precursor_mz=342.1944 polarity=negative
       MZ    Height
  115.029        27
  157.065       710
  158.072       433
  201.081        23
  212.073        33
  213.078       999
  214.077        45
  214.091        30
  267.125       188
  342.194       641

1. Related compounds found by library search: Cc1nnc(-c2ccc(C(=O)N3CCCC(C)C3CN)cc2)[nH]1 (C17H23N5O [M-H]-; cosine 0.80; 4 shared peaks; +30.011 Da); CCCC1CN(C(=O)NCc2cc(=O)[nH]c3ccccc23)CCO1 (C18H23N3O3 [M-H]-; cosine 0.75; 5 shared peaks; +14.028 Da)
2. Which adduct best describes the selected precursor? [M-H]-
3. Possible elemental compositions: C15H26FN5O3 (-0.8 ppm), C18H25N5O2 (+2.5 ppm), C18H33NOS2 (+3.8 ppm), C13H26ClN9 (+5.0 ppm), C13H25F4N5O (+6.3 ppm); 28 CHNOPSFCl formulas within 10 ppm
4. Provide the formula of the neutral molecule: C18H25N5O2
5. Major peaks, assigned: 267.125 C15H15N4O-, 213.078 C11H9N4O-, 158.072 C9H8N3-
6. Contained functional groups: amide, tertiary amine, benzene ring
7. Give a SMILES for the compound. Cc1nc(-c2cccc(C(=O)NCC3(N(C)C)CCOCC3)c2)n[nH]1
8. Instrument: Bruker timsTOF Pro 2
9. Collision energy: 40 eV
10. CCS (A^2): 193.8
